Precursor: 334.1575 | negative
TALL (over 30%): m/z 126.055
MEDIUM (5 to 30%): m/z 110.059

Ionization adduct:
[M-H]-
Neutral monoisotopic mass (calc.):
335.1645
Possible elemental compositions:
C17H22FN3O3 (+0.8 ppm), C14H23F2N3O4 (-2.6 ppm), C12H25N5O4S (+6.1 ppm), C10H25N9S2 (-7.9 ppm), C14H26FN3O3S (-9.3 ppm); 34 CHNOPSFCl formulas within 10 ppm
Formula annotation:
C17H22FN3O3
Annotate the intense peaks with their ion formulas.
126.055 C6H8NO2-
Which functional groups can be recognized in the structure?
carboxylic acid; amide; tertiary amine; aniline nitrogen; benzene ring; piperazine; pyrrolidine
Putative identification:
1-{2-[4-(4-fluorophenyl)piperazin-1-yl]-2-oxoethyl}pyrrolidine-2-carboxylic acid
SMILES:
O=C(O)C1CCCN1CC(=O)N1CCN(c2ccc(F)cc2)CC1
Instrument:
Bruker timsTOF Pro 2
Energy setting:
40 eV
Collision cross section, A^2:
191.7
